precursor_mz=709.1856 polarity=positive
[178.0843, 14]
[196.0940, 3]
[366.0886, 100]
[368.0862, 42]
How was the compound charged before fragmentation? [2M+Na]+. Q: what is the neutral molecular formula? C16H19ClFNO4. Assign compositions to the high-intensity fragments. 178.0843 C8H13NNaO2+. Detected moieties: carboxylic acid; amide; benzene ring; aryl fluoride; aryl chloride. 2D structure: O=C(O)CCN(CC1CCCO1)C(=O)Cc1c(F)cccc1Cl. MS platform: Bruker timsTOF Pro 2. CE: stepped 20/40/60 eV. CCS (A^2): 247.3.
